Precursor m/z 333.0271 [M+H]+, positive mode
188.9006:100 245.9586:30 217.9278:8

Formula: C12H17BrN2O2S
Smiles: O=C(NCCCN1CCOCC1)c1csc(Br)c1
Instrument: Bruker timsTOF Pro 2
Collision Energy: 40 eV
Ccs: 167.5
